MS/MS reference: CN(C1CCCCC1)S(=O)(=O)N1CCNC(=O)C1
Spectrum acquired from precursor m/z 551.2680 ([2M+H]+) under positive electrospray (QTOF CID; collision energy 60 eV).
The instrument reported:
Big peaks | 101.071 [C4H9N2O+] / 99.055 [C4H7N2O+] / 73.076 [C3H9N2+]
Mid-size peaks | 194.060 [C5H12N3O3S+] / 135.022 [C3H7N2O2S+] / 83.086 [C6H11+] / 71.061 [C3H7N2+]
Ion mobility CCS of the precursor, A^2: 229.0
